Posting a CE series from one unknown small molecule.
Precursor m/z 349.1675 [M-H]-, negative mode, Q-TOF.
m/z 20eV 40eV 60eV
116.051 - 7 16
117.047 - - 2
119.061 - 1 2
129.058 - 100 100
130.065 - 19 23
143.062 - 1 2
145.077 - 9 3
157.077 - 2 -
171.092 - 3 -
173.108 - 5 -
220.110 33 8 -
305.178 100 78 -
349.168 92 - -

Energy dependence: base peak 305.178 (C19H21N4-) at low CE -> 129.058 (C9H7N-) at high CE.
- Interpreted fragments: 305.178 C19H21N4-, 220.110 C11H14N3O2-, 129.058 C9H7N-, 116.051 C8H6N-
- Assigned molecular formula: C20H22N4O2
- What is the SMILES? O=C(O)c1cccnc1CN1CCN(Cc2cc3ccccc3[nH]2)CC1
- Name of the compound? 2-({4-[(1H-indol-2-yl)methyl]piperazin-1-yl}methyl)pyridine-3-carboxylic acid
